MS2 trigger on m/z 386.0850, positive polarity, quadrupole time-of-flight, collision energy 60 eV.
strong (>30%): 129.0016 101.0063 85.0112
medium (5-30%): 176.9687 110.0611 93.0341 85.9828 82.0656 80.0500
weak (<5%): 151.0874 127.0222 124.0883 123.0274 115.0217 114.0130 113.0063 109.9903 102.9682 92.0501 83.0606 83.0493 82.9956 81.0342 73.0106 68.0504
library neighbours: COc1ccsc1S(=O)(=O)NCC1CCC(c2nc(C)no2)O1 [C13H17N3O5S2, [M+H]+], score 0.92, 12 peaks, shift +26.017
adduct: [M+H]+
candidate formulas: C12H20FN3O6S2 (-0.1 ppm), C15H19N3O5S2 (+2.9 ppm), C10H17ClF5N5OS (+3.8 ppm); 161 CHNOPSFCl formulas within 10 ppm
formula: C15H19N3O5S2
smiles: COc1ccsc1S(=O)(=O)NCC1CCC(c2nc(C3CC3)no2)O1
